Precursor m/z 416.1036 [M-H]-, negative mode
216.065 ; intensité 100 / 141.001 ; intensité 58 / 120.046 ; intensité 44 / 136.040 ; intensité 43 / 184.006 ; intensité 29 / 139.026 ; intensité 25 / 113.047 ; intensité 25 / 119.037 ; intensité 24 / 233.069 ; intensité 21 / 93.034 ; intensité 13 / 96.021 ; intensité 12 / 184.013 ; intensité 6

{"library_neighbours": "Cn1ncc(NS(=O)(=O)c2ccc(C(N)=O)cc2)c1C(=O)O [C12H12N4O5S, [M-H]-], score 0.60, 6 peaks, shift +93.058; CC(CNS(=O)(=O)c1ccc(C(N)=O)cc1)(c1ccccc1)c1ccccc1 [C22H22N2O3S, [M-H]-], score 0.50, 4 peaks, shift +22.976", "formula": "C18H19N5O5S", "smiles": "CCOc1ccc(NS(=O)(=O)c2ccc(C(=O)NCc3n[nH]c(=O)[nH]3)cc2)cc1", "instrument": "Bruker timsTOF Pro 2", "collision_energy": "60 eV", "ccs": "190.2"}
